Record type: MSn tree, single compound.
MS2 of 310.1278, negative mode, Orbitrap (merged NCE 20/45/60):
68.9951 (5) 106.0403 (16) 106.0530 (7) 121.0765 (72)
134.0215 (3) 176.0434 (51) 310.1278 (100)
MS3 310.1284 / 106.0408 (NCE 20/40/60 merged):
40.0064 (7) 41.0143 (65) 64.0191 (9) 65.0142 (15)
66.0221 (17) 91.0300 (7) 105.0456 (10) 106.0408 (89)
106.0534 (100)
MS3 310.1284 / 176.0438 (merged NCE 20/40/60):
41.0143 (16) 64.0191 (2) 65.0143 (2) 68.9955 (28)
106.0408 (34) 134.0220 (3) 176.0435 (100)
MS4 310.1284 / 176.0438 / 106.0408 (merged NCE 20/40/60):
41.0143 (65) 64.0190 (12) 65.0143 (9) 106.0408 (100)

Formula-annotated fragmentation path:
C14H15F3N5-, minus C9H11F3N2 gives C5H4N3-
C14H15F3N5-, minus C8H10N2 gives C6H5F3N3-, minus CHF3 gives C5H4N3-
- What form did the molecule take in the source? [M-H]-
- What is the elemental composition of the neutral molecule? C14H16F3N5
- Proposed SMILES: n1c(C)cc(C(F)(F)F)nc1N1CCC(c2ncc[nH]2)CC1
